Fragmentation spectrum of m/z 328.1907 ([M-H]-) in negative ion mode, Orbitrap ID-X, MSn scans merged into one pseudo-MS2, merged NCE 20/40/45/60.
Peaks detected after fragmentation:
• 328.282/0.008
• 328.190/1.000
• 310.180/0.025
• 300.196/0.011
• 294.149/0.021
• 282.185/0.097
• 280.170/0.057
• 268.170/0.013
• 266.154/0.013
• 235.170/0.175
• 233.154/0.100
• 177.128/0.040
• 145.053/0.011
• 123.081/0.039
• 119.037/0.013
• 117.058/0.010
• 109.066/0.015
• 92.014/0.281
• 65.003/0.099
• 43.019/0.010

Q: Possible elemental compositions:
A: C15H27F4NO2 (+0.6 ppm), C20H27NO3 (-3.4 ppm), C11H29FN5O3P (-3.7 ppm), C18H26F3NO (+4.0 ppm); 11 CHNOPSFCl formulas within 5 ppm
Q: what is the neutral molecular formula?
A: C20H27NO3
Q: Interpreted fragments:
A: 235.170 C15H23O2-; 233.154 C15H21O2-; 92.014 C5H2NO-
Q: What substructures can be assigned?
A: alcohol, nitrile, epoxide, steroid-type tetracycle
Q: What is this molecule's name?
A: Trilostane
Q: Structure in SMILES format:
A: CC12CCC3C(CCC45OC4C(O)=C(C#N)CC35C)C1CCC2O
